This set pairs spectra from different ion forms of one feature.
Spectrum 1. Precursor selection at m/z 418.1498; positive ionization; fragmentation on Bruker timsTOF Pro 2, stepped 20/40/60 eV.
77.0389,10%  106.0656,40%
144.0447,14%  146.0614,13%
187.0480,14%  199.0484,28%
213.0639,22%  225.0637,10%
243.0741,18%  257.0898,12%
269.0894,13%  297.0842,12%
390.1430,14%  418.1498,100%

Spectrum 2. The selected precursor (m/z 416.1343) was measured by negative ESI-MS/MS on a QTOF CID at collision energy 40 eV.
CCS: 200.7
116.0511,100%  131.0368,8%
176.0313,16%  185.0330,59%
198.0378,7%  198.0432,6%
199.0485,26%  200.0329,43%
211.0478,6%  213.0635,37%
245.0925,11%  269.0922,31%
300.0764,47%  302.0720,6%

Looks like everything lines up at 417.1425 from 418.1498 as [M+H]+; 417.1416 from 416.1343 as [M-H]- neutral.
Formula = C20H18F3N5O2
Fragments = from the [M-H]- precursor, 245.0925 C11H12F3N2O-, 213.0635 C10H8F3N2-, 200.0329 C9H5F3NO-, 199.0485 C9H6F3N2-, 185.0330 C8H4F3N2-
Smiles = O=C(Nc1cc(C(F)(F)F)ccc1N1CCOCC1)c1cn(-c2ccccc2)nn1
